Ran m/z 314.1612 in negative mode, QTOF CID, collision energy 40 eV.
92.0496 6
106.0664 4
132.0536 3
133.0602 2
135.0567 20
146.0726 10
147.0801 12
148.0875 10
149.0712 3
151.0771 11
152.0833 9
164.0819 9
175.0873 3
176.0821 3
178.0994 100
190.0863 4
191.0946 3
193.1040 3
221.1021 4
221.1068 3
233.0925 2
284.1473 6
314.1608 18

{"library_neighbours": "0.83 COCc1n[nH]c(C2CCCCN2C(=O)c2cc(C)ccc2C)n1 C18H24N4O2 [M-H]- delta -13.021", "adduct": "[M-H]-", "formula": "C16H21N5O2", "fragments": "178.0994 C9H12N3O-, 146.0726 C8H8N3-, 135.0567 C7H7N2O-", "smiles": "COCc1n[nH]c(C2CCCCN2C(=O)c2cccc(C)n2)n1"}
